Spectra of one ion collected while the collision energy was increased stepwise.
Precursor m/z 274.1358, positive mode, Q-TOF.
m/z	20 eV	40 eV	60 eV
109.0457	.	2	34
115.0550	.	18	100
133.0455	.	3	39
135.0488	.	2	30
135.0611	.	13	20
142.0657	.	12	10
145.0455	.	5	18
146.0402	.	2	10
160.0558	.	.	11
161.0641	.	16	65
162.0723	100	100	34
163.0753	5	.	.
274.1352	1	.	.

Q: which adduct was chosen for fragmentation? [M+H]+
Elemental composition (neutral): C15H16FN3O
In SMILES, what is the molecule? CC(C)(C#N)C(=O)NCCc1c[nH]c2cc(F)ccc12
